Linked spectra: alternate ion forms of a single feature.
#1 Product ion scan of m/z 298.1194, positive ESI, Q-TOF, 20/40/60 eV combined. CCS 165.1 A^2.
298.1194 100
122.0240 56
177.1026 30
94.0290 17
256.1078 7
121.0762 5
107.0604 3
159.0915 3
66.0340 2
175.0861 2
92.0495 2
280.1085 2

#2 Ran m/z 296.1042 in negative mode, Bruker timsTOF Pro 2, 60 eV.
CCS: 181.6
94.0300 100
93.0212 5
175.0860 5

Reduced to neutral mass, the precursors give 297.1121 from 298.1194 as [M+H]+; 297.1115 from 296.1042 as [M-H]-.
Formula	C16H15N3O3
Fragments	from the [M-H]- precursor, 175.0860 C10H11N2O-; 94.0300 C5H4NO-; 93.0212 C5H3NO-
Smiles	O=C(Nc1ccc(N2CCCC2=O)cc1)c1ccc(O)nc1
